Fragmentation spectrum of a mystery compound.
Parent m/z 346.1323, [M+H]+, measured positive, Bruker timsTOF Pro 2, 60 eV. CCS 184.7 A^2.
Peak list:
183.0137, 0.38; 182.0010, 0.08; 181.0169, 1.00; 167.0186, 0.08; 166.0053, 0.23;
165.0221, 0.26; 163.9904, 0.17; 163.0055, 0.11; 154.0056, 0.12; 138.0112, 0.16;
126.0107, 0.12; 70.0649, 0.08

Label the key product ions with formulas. 181.0169 C8H6ClN2O+; 165.0221 C8H6ClN2+; 163.9904 C8H3ClNO+
Molecular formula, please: C18H20ClN3O2
Structural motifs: amide; benzene ring; pyrimidine; aryl chloride
Proposed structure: CC(C1CC1)N(C(=O)Cn1cnc2ccc(Cl)cc2c1=O)C1CC1
